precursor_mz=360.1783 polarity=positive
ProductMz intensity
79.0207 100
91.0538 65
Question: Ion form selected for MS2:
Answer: [M+Na]+
Question: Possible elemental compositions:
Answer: C18H27NO5 (+0.5 ppm), C16H29F2NO2S (+1.1 ppm), C19H31NS2 (-2.1 ppm), C12H28N5O4P (+3.5 ppm); 12 CHNOPSFCl formulas within 5 ppm
Question: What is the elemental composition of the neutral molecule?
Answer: C18H27NO5
Question: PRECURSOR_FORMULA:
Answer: C18H27NNaO5+
Question: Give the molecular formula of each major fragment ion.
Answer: 91.0538 C7H7+
Question: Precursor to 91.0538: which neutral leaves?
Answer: C11H20NNaO5
Question: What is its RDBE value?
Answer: 6
Question: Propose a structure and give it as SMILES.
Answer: CC(C)(C)OC(=O)N1CC(CO)OC(COCc2ccccc2)C1
Question: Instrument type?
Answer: Orbitrap ID-X
Question: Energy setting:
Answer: 60% (normalized)
